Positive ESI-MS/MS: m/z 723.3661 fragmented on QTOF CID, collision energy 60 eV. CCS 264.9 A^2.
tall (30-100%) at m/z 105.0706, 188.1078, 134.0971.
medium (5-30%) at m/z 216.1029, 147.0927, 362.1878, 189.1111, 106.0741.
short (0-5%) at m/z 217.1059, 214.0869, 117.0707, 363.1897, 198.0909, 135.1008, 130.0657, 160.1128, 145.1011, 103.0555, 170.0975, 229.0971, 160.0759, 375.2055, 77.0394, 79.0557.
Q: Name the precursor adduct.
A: [2M+H]+
Q: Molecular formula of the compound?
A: C22H23N3O2
Q: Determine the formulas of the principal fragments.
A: 362.1878 C22H24N3O2+; 188.1078 C12H14NO+; 147.0927 C9H11N2+; 134.0971 C9H12N+; 105.0706 C8H9+
Q: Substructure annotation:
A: lactam, benzene ring
Q: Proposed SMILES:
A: CCc1ccc(-c2noc(C3CC(=O)N(CCc4ccccc4)C3)n2)cc1
